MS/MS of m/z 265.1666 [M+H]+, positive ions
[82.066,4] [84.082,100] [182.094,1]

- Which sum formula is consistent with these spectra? C13H20N4O2
- Main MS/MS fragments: 84.082 C5H10N+; 82.066 C5H8N+
- Structure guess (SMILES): Cc1noc(C2CCN(C(=O)C3(C)CCCN3)C2)n1
- Instrument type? Bruker timsTOF Pro 2
- Collision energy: 40 eV
- Collision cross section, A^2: 162.3
